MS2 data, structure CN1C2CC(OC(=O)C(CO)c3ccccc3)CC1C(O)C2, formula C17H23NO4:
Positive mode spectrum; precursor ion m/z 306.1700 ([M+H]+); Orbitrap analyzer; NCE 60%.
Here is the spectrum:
MZ:
58.0648,79.0539,81.0695,82.0647,91.0538,103.0538,122.0961,140.1066
abundance:
29,30,22,21,51,36,33,100
ann:
C3H8N+,C6H7+,C6H9+,C5H8N+,C7H7+,C8H7+,C8H12N+,C8H14NO+
